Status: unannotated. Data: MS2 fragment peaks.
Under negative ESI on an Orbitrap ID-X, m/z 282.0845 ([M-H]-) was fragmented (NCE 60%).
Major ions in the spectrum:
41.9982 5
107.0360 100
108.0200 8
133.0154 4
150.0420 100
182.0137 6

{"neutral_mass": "283.0917", "precursor_ion": "C10H12N5O5-", "fragments": "150.0420 C5H4N5O-, 107.0360 C4H3N4-, 41.9982 CNO-", "neutral_losses": "C5H8O4 (an anhydropentose) to 150.0420", "diagnostic_ions": "41.9982 = cyanate", "formula": "C10H13N5O5", "rdbe": "7", "class": "Nucleosides, nucleotides, and analogues > Purine nucleosides", "np_class": "Carbohydrates / Nucleosides / Purine nucleos(t)ides", "groups": "alcohol; aniline nitrogen; imidazole; pyrimidine", "smiles": "Nc1[nH]c(=O)nc2c1ncn2C1OC(CO)C(O)C1O", "name": "isoguanosine", "main_family": "Euphorbiaceae"}
